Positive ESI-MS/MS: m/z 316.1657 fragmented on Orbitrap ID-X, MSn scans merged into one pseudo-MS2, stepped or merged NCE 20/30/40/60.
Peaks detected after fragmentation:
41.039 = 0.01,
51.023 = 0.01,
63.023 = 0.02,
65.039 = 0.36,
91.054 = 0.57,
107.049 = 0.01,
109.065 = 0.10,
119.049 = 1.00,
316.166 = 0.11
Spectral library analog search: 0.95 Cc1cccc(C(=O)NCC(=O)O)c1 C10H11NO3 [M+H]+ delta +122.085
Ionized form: [M+H]+
Possible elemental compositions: C17H21N3O3 (+0.4 ppm), C10H21N9OS (-1.8 ppm), C10H27ClN5O2P (-2.1 ppm), C11H22N7O2P (+3.7 ppm), C14H28ClF2NS (-4.7 ppm); 17 CHNOPSFCl formulas within 5 ppm
MolecularFormula: C17H21N3O3
Resolved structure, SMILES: Cc1ccccc1C(=O)N1CCC2(CC1)C(=O)N(C)C(=O)N2C
